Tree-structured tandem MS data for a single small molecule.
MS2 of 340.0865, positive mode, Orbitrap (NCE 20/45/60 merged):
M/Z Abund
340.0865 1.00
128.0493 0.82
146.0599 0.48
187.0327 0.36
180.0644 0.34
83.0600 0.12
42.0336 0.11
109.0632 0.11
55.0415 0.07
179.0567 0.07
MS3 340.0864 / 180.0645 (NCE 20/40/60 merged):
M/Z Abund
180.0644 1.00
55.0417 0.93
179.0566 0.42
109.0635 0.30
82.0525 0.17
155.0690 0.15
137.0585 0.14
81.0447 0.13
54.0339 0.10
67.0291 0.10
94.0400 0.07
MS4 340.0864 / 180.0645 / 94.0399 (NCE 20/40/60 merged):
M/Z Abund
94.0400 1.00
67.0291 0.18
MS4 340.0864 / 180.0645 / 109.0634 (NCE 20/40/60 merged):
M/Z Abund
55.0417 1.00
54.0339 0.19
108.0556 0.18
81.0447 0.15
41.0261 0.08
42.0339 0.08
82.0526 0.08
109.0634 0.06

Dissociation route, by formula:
C16H14N5O2S+, minus C9H6NS gives C7H8N4O2+
- How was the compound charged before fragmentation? [M+H]+
- Provide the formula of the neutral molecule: C16H13N5O2S
- Translate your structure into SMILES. c12ccccc1nc(Sc1nc3c(c(=O)[nH]c(=O)n3C)n1C)cc2
